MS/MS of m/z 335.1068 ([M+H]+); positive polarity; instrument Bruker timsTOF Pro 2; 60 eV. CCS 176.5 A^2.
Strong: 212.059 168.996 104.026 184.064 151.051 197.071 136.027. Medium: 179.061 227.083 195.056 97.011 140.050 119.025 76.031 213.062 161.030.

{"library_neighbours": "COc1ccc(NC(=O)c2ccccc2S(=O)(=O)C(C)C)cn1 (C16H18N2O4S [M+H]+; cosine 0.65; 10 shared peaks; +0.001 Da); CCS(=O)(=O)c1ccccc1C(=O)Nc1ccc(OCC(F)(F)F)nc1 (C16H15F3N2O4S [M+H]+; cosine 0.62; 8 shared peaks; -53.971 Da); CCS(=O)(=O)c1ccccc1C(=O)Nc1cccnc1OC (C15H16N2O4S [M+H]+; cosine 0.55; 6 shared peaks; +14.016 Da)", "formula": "C16H18N2O4S", "fragments": "227.083 C13H11N2O2+, 212.059 C12H8N2O2+, 197.071 C12H9N2O+, 179.061 C12H7N2+, 168.996 C7H5O3S+, 151.051 C7H7N2O2+, 136.027 C6H4N2O2+, 104.026 C7H4O+", "groups": "amide; sulfone; methoxy; benzene ring; pyridine", "smiles": "c1(C(=O)Nc2ccc(OC)nc2)ccccc1S(=O)(=O)CCC"}
